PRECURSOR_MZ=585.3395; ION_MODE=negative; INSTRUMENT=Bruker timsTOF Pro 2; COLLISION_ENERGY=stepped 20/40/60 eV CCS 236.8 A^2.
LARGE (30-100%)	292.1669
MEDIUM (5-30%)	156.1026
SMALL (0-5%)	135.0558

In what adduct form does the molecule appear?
[2M-H]-
What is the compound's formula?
C15H23N3O3
Compound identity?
3-{1-[3-(1-methyl-1H-pyrazol-5-yl)propanoyl]piperidin-3-yl}propanoic acid
SMILES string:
C(CC1CCCN(C(=O)CCc2ccnn2C)C1)C(=O)O
